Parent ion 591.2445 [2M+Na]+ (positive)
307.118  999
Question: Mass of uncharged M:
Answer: 284.1273
Question: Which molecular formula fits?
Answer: C15H16N4O2
Question: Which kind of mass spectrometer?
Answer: Bruker timsTOF Pro 2
Question: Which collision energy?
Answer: 20 eV
Question: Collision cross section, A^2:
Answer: 239.3
